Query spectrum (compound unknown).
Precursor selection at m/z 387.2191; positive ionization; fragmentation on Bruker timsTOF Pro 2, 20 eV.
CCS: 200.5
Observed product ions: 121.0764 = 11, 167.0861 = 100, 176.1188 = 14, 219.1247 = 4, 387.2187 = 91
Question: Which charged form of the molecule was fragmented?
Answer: [M+H]+
Question: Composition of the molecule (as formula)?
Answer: C24H26N4O
Question: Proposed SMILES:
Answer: C1CN(c2ccccn2)CCN1CC(=O)NC(c1ccccc1)c1ccccc1
